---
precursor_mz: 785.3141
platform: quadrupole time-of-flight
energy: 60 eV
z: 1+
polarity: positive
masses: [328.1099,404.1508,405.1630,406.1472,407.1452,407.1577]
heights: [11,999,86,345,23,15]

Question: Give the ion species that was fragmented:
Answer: [2M+Na]+
Question: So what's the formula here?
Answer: C19H25ClFN3O2
Question: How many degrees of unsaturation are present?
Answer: 8
Question: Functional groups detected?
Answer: amide; tertiary amine; benzene ring; piperidine; piperazine; aryl fluoride; aryl chloride
Question: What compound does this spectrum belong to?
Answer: 2-[1-(3-chloro-4-fluorobenzoyl)piperidin-4-yl]-1-(4-methylpiperazin-1-yl)ethan-1-one
Question: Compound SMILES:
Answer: CN1CCN(C(=O)CC2CCN(C(=O)c3ccc(F)c(Cl)c3)CC2)CC1
